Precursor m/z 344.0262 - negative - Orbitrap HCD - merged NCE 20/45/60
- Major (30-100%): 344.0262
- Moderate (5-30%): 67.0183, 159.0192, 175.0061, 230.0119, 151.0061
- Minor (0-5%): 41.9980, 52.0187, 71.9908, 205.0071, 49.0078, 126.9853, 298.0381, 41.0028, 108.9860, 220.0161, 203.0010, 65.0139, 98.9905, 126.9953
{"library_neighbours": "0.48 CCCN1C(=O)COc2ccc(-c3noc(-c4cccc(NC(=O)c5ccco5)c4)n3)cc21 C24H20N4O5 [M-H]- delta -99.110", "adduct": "[M-H]-", "formula": "C16H12ClN3O2S", "precursor_ion": "C16H11ClN3O2S-", "diagnostic_ions": "41.9980 = cyanate", "smiles": "O=C(Nc1c2c(nn1-c1cccc(Cl)c1)CSC2)c1ccco1"}
